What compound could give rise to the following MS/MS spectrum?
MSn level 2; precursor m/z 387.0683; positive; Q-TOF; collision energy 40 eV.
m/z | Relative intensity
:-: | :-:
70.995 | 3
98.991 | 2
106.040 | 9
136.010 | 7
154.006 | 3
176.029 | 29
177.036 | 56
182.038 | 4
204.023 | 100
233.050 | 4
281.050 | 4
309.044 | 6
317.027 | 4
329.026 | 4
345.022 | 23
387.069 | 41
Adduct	[M+H]+
Formula	C18H15ClN4O2S
Smiles	c1ccc2c(c1Cl)OC(C)CN2C(=O)c1sc(-c2ncccn2)nc1C
